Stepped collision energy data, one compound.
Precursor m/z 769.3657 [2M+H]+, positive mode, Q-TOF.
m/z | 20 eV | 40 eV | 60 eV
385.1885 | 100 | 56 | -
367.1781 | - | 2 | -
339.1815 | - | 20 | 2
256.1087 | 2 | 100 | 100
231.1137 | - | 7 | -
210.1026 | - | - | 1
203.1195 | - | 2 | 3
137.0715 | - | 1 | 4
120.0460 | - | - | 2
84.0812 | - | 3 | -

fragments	339.1815 C19H23N4O2+; 256.1087 C14H14N3O2+
formula	C20H24N4O4
smiles	CC(C)n1ccc(C(=O)Nc2cccc(C(=O)N3CCCCC3C(=O)O)c2)n1
name	1-{3-[1-(propan-2-yl)-1H-pyrazole-3-amido]benzoyl}piperidine-2-carboxylic acid
